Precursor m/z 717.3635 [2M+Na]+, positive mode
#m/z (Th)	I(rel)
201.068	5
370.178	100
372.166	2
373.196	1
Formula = C15H29N3O4S
Smiles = CCS(=O)(=O)N1CCN(C(=O)NC2CC(C)(C)OC2(C)C)CC1
Instrument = Bruker timsTOF Pro 2
Collision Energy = 60 eV
Ccs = 258.4
